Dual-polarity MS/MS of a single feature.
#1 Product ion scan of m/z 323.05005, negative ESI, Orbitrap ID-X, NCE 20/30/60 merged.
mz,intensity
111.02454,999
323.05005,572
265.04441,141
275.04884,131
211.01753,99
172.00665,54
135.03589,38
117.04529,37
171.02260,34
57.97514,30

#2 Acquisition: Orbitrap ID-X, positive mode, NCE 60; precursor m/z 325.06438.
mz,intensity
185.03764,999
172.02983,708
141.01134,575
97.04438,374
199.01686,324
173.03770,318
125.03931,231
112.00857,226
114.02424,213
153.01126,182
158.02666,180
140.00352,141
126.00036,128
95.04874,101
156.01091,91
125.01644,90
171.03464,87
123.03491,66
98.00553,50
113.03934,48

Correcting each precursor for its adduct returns 324.0573 from 323.05005 as [M-H]-, 324.0571 from 325.06438 as [M+H]+.
- Neutral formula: C14H13FN2O4S
- Key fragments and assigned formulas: from the [M-H]- precursor, 275.04884 C13H11N2O3S-; 265.04441 C12H10FN2O2S-; 211.01753 C8H7N2O3S-; 171.02260 C6H7N2O2S-
- Suggested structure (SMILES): COC(=O)c1sc(NC(=O)COc2ccccc2F)nc1C
